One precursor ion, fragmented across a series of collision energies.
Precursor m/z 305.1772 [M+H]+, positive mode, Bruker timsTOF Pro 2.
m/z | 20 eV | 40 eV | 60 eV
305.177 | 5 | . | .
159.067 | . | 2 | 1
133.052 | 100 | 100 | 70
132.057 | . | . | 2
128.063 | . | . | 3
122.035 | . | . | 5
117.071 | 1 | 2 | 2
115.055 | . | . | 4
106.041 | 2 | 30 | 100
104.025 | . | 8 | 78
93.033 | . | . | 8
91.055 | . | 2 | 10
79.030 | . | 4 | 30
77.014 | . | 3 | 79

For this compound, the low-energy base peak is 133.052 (C6H5N4+) and the high-energy base peak is 106.041 (C5H4N3+).
1. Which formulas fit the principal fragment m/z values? 133.052 C6H5N4+, 106.041 C5H4N3+, 104.025 C5H2N3+, 91.055 C7H7+, 79.030 C4H3N2+, 77.014 C4HN2+
2. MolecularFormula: C19H20N4
3. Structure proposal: N#Cc1cnc(N2CC3(CCCCC3)C2c2ccccc2)cn1
